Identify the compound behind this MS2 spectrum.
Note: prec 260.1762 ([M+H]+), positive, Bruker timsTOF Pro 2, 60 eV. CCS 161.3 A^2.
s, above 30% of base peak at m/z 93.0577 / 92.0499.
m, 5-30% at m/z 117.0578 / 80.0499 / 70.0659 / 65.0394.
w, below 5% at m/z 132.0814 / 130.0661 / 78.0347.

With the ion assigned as [M+H]+, the free molecule has mass 260.1762 - 1.0073 = 259.1689.
Elemental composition C15H21N3O (+1.8 ppm, RDBE 7), picked from 6 formulas within 10 ppm.
Annotated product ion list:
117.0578 C8H7N+, loss of C7H15N2O
93.0577 C6H7N+, loss of C9H15N2O
92.0499 C6H6N+, loss of C9H16N2O
70.0659 C4H8N+, loss of C11H14N2O
65.0394 C5H5+, loss of C10H17N3O
Answer: C15H21N3O, O=C(CCNC1CC1)N(Cc1ccccn1)C1CC1
